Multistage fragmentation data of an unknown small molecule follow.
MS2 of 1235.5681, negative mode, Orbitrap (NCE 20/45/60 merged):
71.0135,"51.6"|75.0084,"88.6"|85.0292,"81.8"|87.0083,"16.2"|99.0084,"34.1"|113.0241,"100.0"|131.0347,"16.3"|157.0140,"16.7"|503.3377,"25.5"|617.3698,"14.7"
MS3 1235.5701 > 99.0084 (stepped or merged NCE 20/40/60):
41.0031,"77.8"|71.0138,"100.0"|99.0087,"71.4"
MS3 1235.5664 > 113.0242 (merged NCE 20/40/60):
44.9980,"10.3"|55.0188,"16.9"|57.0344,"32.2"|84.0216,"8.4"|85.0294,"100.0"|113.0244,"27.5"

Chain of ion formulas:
C58H91O28- -(C54H88O25)-> C4H3O3-
C58H91O28- -(C53H86O25)-> C5H5O3-
1. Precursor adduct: [M-H]-
2. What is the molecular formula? C58H92O28
3. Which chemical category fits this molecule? Prenol lipids / Terpene glycosides
4. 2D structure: CC1OC(OC2C(O)COC(OC3C(C)OC(OC4C(OC(=O)C56CCC(C)(C)CC5C5=CCC7C8(C)CC(O)C(OC9OC(C(=O)O)C(O)C(O)C9O)C(C)(CO)C8C(O)CC7(C)C5(C)CC6)OCC(O)C4O)C(O)C3O)C2O)C(O)C(O)C1O
5. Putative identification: Butyroside C
6. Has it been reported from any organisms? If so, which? Mimusops laurifolia, Mimusops elengi
